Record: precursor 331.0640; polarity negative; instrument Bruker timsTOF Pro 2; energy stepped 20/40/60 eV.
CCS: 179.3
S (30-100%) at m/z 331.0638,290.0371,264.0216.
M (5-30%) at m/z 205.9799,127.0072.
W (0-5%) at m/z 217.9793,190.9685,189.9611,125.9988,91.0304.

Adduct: [M-H]-
Formula: C12H17ClN4O3S
Fragments: 290.0371 C10H13ClN3O3S-; 264.0216 C8H11ClN3O3S-; 205.9799 C5H5ClN3O2S-; 190.9685 C5H4ClN2O2S-; 127.0072 C5H4ClN2-; 91.0304 C5H3N2-
Groups: alcohol; nitrile; sulfonamide; pyridine; aryl chloride
Smiles: CC(CC#N)NS(=O)(=O)c1cnc(NCCCO)c(Cl)c1
Name: 5-chloro-N-(1-cyanopropan-2-yl)-6-[(3-hydroxypropyl)amino]pyridine-3-sulfonamide
